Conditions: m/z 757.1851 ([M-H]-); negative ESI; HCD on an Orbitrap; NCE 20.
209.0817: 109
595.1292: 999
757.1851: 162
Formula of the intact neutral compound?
C32H38O21
MS2 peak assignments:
595.1292 C26H27O16-
Likely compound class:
Phenylpropanoids and polyketides > Flavonoids > Flavonoid glycosides
Structure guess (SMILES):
O=c1c(OC2OC(CO)C(O)C(OC3OC(CO)C(O)C(O)C3OC3OCC(O)C(O)C3O)C2O)c(-c2ccc(O)c(O)c2)oc2cc(O)cc(O)c12
